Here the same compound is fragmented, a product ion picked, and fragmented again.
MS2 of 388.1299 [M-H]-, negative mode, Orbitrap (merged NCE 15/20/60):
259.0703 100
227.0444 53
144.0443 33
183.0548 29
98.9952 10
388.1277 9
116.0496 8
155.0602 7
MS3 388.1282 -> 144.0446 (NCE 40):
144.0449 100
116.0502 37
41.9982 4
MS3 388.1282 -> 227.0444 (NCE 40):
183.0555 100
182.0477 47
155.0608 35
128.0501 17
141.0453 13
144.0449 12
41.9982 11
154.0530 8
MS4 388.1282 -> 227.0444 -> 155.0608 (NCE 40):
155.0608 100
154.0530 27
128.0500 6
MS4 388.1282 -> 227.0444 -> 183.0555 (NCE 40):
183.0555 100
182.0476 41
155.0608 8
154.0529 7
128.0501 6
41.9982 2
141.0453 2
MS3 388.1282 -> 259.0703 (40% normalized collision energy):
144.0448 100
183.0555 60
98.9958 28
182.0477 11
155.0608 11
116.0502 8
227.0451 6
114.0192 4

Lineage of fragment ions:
C22H18N3O4- -(C13H12N2O3)-> C9H6NO-
C22H18N3O4- -(C10H11NO)-> C12H7N2O3- -(C2O3)-> C10H7N2-
C22H18N3O4- -(C10H11NO)-> C12H7N2O3- -(CO2)-> C11H7N2O-
- What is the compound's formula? C22H19N3O4
- Any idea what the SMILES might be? COC(=O)C(Cc1c[nH]c2ccccc12)NC(=O)c1cc(=O)[nH]c2ccccc12
